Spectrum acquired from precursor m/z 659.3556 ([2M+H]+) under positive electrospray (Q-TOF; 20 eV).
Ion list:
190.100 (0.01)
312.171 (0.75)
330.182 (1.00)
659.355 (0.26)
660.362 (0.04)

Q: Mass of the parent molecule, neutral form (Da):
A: 329.1739
Q: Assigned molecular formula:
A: C18H23N3O3
Q: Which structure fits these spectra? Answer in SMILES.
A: Cc1c[nH]c(=O)n1-c1cccc(NC(=O)CC2(O)CCCCC2)c1
